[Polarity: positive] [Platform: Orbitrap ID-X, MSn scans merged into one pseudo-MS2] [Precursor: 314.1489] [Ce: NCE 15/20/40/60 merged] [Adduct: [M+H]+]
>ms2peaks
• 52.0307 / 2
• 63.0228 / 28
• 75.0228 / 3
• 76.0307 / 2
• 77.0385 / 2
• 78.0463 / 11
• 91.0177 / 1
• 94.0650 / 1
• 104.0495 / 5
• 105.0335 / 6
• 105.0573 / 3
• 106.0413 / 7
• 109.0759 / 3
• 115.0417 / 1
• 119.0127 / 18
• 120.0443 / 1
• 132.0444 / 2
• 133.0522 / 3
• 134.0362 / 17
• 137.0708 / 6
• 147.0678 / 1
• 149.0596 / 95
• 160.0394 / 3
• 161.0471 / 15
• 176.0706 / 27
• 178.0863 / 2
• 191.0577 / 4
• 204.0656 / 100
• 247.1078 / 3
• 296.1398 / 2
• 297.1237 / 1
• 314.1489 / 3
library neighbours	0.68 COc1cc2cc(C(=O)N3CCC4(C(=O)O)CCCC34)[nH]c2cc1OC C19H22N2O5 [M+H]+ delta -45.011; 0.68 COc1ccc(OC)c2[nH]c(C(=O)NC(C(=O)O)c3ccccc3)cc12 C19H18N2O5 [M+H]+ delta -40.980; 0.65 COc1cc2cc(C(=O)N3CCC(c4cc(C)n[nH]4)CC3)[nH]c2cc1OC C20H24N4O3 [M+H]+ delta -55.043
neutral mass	313.1426
candidate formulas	C13H23F3NO2P (-0.7 ppm), C12H19F4N3O2 (+0.9 ppm), C10H16FN9O2 (+1.7 ppm), C17H19N3O3 (-3.3 ppm), C11H24ClN3O5 (+3.8 ppm); 17 CHNOPSFCl formulas within 5 ppm
formula	C17H19N3O3
fragments	204.0656 C11H10NO3+, 191.0577 C10H9NO3+, 176.0706 C10H10NO2+, 161.0471 C9H7NO2+, 137.0708 C7H9N2O+, 78.0463 C6H6+, 63.0228 C5H3+
smiles	COc1cc2cc(C(=O)NCCn3cccc3)[nH]c2cc1OC
name	5,6-dimethoxy-N-[2-(1H-pyrrol-1-yl)ethyl]-1H-indole-2-carboxamide
